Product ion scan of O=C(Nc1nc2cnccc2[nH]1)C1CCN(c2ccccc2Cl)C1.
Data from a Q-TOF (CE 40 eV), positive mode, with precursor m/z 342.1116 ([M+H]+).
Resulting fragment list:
135.0670 999 C6H7N4+
147.0668 175 C7H7N4+
161.0458 78 C7H5N4O+
180.0576 137 C10H11ClN+
203.0927 64 C10H11N4O+
208.0525 123 C11H11ClNO+
215.0932 118 C11H11N4O+
